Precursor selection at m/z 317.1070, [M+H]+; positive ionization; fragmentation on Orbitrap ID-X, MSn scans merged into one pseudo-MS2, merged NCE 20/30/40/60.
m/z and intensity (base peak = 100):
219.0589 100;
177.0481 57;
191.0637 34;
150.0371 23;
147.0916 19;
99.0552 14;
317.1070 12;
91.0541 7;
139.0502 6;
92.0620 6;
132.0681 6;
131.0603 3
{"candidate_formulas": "C15H22ClO3P (+0.7 ppm), C15H16N4O2S (+1.0 ppm), C11H21FO7S (+1.6 ppm); 27 CHNOPSFCl formulas within 5 ppm", "formula": "C15H16N4O2S", "name": "2-[(5,6-dimethyl-1H-benzimidazol-2-yl)sulfanyl]-N-(5-methyl-1,2-oxazol-3-yl)acetamide", "smiles": "Cc1cc(NC(=O)CSc2nc3cc(C)c(C)cc3[nH]2)no1"}
